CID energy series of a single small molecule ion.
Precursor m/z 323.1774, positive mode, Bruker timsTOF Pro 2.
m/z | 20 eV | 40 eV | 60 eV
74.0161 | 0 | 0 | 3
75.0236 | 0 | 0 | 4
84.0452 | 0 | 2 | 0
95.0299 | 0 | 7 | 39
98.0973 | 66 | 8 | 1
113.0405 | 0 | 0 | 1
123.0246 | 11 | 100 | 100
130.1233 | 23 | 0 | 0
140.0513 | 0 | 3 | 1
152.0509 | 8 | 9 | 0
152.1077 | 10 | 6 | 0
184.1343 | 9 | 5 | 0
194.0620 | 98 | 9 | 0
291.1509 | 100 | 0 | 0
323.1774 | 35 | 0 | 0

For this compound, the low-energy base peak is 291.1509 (C16H20FN2O2+) and the high-energy base peak is 123.0246 (C7H4FO+).
Ion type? [M+H]+. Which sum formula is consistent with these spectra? C17H23FN2O3. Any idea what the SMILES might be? COC1(C)CCN(C(=O)CCNC(=O)c2ccc(F)cc2)CC1. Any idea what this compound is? 4-fluoro-N-[3-(4-methoxy-4-methylpiperidin-1-yl)-3-oxopropyl]benzamide.
